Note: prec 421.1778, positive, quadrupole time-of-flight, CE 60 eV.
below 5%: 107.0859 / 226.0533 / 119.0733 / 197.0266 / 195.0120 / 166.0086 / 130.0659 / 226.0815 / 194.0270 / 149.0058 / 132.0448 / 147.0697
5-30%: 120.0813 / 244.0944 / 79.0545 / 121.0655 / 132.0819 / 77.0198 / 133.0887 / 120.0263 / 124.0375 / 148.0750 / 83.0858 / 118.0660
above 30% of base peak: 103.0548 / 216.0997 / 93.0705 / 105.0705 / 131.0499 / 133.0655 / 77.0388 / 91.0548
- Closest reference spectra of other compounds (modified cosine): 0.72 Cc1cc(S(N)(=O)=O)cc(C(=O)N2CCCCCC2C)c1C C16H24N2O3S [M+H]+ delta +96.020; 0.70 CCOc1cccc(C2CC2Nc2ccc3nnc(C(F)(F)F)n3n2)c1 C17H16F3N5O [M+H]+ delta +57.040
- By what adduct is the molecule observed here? [M+H]+
- Which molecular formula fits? C19H27F3N2O3S
- In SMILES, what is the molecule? CNS(=O)(=O)c1cc(C(=O)N(CCC(F)(F)F)C2CCCCC2)cc(C)c1C
